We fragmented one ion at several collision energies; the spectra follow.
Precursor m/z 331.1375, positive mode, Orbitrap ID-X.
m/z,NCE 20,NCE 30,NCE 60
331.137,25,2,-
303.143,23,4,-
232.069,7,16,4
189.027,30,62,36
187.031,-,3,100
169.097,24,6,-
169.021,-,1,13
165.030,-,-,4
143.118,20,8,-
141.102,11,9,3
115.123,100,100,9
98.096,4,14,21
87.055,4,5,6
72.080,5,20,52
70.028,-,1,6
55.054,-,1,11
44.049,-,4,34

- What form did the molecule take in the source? [M+H]+
- Formula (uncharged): C14H17F3N4O2
- 2D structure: C(=O)(Nc1ccc(C(F)(F)F)nc1)N1CCNC(=O)C1C(C)C
